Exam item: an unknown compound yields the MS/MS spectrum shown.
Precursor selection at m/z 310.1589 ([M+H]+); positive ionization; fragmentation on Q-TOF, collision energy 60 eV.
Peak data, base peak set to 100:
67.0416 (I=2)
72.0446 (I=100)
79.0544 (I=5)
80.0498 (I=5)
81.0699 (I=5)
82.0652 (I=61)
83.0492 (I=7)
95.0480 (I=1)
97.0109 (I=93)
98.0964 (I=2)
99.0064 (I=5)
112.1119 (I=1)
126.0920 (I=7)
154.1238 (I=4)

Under [M+H]+, neutral M equals 310.1589 - 1.0073 = 309.1516 Da.
Of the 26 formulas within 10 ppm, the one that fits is C15H23N3O2S (+1.7 ppm, RDBE 6).
Main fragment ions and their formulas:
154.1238 C9H16NO+, loss of C6H8N2OS
126.0920 C7H12NO+, loss of C8H12N2OS
97.0109 C5H5S+, loss of C10H19N3O2
83.0492 C5H7O+, loss of C10H17N3OS
82.0652 C5H8N+, loss of C10H16N2O2S
81.0699 C6H9+, loss of C9H15N3O2S
80.0498 C5H6N+, loss of C10H18N2O2S
79.0544 C6H7+, loss of C9H17N3O2S
72.0446 C3H6NO+, loss of C12H18N2OS
Cleavage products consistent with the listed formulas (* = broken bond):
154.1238 *CCC(CC*)CC(=O)N(C)C
97.0109 *Cc1ccsc1
82.0652 *C1CCN(*)CC1
80.0498 *C1CCN(*)CC1
Best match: CN(C)C(=O)CC1CCN(C(=O)NCc2ccsc2)CC1 [C15H23N3O2S]
